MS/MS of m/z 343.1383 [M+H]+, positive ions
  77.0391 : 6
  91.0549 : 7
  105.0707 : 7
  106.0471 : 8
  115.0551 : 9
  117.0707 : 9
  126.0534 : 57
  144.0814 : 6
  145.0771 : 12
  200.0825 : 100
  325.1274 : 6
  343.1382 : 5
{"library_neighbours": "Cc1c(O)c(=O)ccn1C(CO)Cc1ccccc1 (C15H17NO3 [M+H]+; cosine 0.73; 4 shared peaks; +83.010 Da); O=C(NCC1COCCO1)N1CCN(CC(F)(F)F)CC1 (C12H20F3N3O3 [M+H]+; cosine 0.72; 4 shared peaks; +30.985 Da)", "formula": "C15H17F3N4O2", "groups": "amide, alcohol, benzene ring, trifluoromethyl", "smiles": "Cc1cc(C)cc(-n2ncc(C(=O)N(CCO)CC(F)(F)F)n2)c1", "instrument": "Bruker timsTOF Pro 2", "collision_energy": "20/40/60 eV combined", "ccs": "177.6"}
